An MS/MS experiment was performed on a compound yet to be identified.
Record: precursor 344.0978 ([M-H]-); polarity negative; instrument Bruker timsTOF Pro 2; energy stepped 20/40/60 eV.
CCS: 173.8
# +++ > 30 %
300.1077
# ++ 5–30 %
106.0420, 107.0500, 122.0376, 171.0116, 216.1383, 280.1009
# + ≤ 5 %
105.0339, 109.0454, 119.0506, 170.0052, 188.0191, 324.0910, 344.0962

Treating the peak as [M-H]- leaves a neutral of 344.0978 + 1.0073 = 345.1051 Da.
formula_candidates=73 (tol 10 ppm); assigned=C15H20FNO5S; error=+1.3 ppm; rdbe=6
Top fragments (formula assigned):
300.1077 C14H19FNO3S-, loss of carbon dioxide (CO2)
280.1009 C14H18NO3S-, loss of CHFO2
171.0116 C7H7O3S-, loss of C8H12FNO2
107.0500 C7H7O-, loss of C8H12FNO4S
106.0420 C7H6O-, loss of C8H13FNO4S
105.0339 C7H5O-, loss of C8H14FNO4S
Compound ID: 2-fluoro-3-{[3-(hydroxymethyl)-3,4-dimethylpyrrolidin-1-yl]sulfonyl}-5-methylbenzoic acid; molecular formula C15H20FNO5S; SMILES CC1CN(S(=O)(=O)c2cc(C)cc(C(=O)O)c2F)CC1(C)CO
Stereochemistry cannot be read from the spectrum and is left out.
